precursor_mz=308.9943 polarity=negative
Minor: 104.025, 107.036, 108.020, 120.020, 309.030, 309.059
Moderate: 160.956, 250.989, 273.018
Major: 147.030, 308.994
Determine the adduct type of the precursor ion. [M-H]-. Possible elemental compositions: C10H12ClFN2O2S2 (+1.0 ppm), C12H8Cl2N4O2 (-2.8 ppm), C13H11ClN2OS2 (+4.7 ppm); 44 CHNOPSFCl formulas within 5 ppm. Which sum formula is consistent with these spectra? C12H8Cl2N4O2. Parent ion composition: C12H7Cl2N4O2-. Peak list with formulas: 273.018 C12H6ClN4O2-; 160.956 C6H3Cl2O-; 147.030 C6H3N4O-. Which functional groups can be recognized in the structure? amide, nitrile, benzene ring, pyrazole, aryl chloride. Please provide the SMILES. N(C(=O)COc1ccc(Cl)cc1Cl)c1[nH]ncc1C#N. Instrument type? Orbitrap ID-X. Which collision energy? 20% (normalized).
